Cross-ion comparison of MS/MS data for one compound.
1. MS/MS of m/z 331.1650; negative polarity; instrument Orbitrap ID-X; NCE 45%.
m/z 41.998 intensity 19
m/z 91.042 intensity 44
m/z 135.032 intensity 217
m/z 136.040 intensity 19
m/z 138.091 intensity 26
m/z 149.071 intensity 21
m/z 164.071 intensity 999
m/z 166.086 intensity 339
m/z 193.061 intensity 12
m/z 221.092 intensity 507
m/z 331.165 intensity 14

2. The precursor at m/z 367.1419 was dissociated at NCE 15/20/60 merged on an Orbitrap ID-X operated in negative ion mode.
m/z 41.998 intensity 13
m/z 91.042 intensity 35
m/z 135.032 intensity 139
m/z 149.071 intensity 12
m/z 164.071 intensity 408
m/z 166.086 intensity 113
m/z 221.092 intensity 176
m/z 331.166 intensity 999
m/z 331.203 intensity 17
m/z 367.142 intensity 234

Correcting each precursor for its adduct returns 332.1723 from 331.1650 as [M-H]-, 332.1725 from 367.1419 as [M+Cl]-.
1. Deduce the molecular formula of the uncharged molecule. C18H24N2O4
2. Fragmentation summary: from the [M+Cl]- precursor, 331.166 C18H23N2O4-, 221.092 C11H13N2O3-, 166.086 C9H12NO2-, 164.071 C9H10NO2-, 91.042 C6H5N-
3. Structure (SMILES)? O=C(CNC(=O)C1CCCCC1)Nc1cccc(C(=O)OCC)c1
